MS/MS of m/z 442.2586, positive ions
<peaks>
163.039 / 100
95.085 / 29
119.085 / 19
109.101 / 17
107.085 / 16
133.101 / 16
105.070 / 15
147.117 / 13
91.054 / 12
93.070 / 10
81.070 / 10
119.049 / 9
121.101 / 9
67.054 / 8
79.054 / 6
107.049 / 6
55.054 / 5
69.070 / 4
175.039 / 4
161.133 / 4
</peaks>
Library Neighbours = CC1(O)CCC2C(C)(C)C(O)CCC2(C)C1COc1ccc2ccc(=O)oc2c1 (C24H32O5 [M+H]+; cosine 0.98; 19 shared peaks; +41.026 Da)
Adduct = [M+NH4]+
Candidate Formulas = C26H32O5 (-0.5 ppm), C27H28N4O (-3.6 ppm), C20H37ClO7 (+4.7 ppm); 43 CHNOPSFCl formulas within 5 ppm
Formula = C26H32O5
Class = Coumarins and derivatives
Np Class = Shikimates and Phenylpropanoids > Coumarins > Simple coumarins
Name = Coumarin, 7-((decahydro-6-hydroxy-5,5,8a-trimethyl-2-methylene-1-naphthyl)methoxy)-, acetate
Smiles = C=C1CCC2C(C)(C)C(OC(C)=O)CCC2(C)C1COc1ccc2ccc(=O)oc2c1
Reported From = Ferula assa-foetida, Ferula loscosii and 8 more
Instrument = Orbitrap ID-X
Collision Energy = NCE 60
